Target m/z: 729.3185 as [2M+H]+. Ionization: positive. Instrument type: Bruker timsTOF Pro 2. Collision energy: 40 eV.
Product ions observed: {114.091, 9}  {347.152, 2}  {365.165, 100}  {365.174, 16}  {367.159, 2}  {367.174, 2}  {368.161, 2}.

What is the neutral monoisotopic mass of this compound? 364.1569. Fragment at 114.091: C6H12NO+. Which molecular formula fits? C17H24N4O3S. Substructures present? amide, alcohol, tertiary amine, piperidine, thiophene. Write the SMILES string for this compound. CCCN(Cc1nnc(-c2cccs2)o1)C(=O)CN1CCC(O)CC1.
